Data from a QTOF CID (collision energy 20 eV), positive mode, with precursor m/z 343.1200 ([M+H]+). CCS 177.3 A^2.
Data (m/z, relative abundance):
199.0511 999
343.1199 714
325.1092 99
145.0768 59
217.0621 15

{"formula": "C20H14N4O2", "rdbe": "16", "smiles": "O=C(Nc1cccc2cccnc12)c1ccc(-c2ccccn2)[nH]c1=O", "name": "6-oxo-N-(quinolin-8-yl)-1,6-dihydro-[2,2'-bipyridine]-5-carboxamide"}
